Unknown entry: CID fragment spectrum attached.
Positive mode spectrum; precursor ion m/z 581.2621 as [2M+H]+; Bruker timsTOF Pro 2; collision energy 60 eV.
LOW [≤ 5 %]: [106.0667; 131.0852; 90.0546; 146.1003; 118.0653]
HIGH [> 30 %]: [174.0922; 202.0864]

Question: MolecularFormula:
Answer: C15H18N2O4
Question: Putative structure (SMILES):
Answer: CC(NC(=O)Cc1ccc(N2CCCC2=O)cc1)C(=O)O
